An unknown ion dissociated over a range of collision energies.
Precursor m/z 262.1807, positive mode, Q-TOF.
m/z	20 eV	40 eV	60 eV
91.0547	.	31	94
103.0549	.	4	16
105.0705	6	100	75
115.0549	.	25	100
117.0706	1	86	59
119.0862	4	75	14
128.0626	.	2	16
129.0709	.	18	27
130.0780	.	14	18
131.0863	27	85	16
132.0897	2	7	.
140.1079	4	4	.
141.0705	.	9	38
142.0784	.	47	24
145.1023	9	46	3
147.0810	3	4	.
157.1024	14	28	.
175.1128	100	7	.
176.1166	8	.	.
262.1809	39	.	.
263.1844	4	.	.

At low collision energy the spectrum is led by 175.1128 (C12H15O+); at high energy, 115.0549 (C9H7+) takes over.
ADDUCT: [M+H]+
FORMULA: C16H23NO2
SMILES: Cc1ccccc1C1(C(=O)NC(C)C)CCOCC1
NAME: 4-(2-methylphenyl)-N-(propan-2-yl)oxane-4-carboxamide
